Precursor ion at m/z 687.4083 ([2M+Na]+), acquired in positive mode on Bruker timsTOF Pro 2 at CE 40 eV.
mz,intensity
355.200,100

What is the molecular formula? C19H28N2O3. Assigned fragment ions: 355.200 C19H28N2NaO3+.
